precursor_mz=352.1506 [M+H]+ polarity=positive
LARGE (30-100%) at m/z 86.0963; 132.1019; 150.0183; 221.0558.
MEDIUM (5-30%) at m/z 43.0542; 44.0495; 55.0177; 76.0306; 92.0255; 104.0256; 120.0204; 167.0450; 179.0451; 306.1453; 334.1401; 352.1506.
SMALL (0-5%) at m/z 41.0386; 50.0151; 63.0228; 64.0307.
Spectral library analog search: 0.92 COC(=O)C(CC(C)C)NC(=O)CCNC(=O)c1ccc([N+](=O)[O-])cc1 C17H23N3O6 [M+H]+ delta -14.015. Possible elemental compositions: C16H21N3O6 (+0.8 ppm), C13H25ClF3NO4 (+2.6 ppm), C17H19F6N (+3.3 ppm), C14H26FN3O2S2 (-4.9 ppm); 33 CHNOPSFCl formulas within 5 ppm. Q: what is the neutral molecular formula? C16H21N3O6. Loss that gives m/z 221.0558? C6H13NO2. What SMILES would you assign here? CC(C)CC(NC(=O)CCNC(=O)c1ccc([N+](=O)[O-])cc1)C(=O)O. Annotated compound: N-((4-nitrophenyl)carbonyl)-beta-alanylleucine. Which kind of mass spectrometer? Orbitrap ID-X, MSn scans merged into one pseudo-MS2. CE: merged NCE 15/20/40/60.
